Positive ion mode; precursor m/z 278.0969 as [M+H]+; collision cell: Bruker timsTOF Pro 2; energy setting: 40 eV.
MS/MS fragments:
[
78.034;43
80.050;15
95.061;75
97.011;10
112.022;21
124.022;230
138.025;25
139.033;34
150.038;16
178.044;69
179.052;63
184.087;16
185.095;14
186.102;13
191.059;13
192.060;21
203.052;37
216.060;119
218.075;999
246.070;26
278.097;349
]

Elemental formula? C13H15N3O2S. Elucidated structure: COC(=O)C1CCn2c(nnc2-c2ccc(C)s2)C1.
